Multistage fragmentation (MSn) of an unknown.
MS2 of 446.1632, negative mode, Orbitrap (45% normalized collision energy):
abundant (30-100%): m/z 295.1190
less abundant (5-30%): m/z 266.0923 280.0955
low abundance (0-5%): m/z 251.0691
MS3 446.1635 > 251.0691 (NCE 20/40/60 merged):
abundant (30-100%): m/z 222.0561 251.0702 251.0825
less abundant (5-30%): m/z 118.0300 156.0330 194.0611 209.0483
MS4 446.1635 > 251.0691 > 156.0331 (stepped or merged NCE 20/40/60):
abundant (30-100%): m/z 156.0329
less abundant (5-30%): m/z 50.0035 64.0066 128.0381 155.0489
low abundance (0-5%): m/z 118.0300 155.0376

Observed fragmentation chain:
C24H21FN5O3- -(C10H12FN2O)-> C14H9N3O2- -(C5H5NO)-> C9H4N2O-
- Which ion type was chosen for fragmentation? [M-H]-
- Neutral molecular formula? C24H22FN5O3
- In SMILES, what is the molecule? COc1ccc(-c2cc3nc4c(c(=O)n3[nH]2)CN(C(=O)NCc2cccc(F)c2)CC4)cc1
